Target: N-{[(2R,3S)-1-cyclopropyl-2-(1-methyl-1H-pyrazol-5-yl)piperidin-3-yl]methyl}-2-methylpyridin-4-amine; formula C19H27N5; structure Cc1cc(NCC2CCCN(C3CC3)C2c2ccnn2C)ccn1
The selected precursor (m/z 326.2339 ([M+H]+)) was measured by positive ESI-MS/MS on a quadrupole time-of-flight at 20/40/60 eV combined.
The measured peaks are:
>30%:
121.076	326.235
5-30%:
93.058	94.065
<5%:
95.062	92.050	206.165	218.166
